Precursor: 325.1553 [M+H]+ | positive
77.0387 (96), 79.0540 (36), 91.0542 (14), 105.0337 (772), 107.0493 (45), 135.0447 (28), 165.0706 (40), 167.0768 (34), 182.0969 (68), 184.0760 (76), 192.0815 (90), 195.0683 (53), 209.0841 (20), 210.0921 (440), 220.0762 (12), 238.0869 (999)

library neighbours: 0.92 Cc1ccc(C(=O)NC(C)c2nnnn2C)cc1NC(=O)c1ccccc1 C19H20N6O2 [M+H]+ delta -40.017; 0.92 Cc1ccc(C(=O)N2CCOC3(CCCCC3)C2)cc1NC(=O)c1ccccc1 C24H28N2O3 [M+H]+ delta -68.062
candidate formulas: C12H26ClN4O2P (-0.5 ppm), C19H20N2O3 (+1.9 ppm), C11H25ClN6OS (-5.8 ppm), C15H26ClFO4 (-7.2 ppm); 42 CHNOPSFCl formulas within 10 ppm
formula: C19H20N2O3
rdbe: 11
groups: amide; methoxy; benzene ring
smiles: COC1CN(C(=O)c2ccc(C)c(NC(=O)c3ccccc3)c2)C1
instrument: Bruker timsTOF Pro 2
collision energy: 40 eV
ccs: 182.5
